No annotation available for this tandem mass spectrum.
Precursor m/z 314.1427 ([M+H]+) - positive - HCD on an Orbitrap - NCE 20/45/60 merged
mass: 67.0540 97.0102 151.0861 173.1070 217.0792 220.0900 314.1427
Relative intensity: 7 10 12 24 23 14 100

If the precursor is [M+H]+, then M = 314.1427 - 1.0073 = 313.1354 Da.
Entry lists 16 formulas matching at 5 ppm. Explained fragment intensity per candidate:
C15H21ClFN3O -0.9 ppm, 89%
C16H19N5S -2.2 ppm, 86%
C10H18F3N5O3 -2.4 ppm, 75%
Candidate C16H19N5S preferred (-2.2 ppm, RDBE 10); candidates such as C15H21ClFN3O achieve the same coverage only with more heteroatom kinds.
Here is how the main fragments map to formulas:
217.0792 C12H13N2S+, loss of C4H7N3
67.0540 C5H7+, loss of C11H13N5S
Rough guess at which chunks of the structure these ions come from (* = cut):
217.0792 *c1nc(C)nc2sc3c(c12)CCC(C)C3
67.0540 *CCC(C)C*
Hence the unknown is Cc1cc(N)n(-c2nc(C)nc3sc4c(c23)CCC(C)C4)n1, corresponding to C16H19N5S.
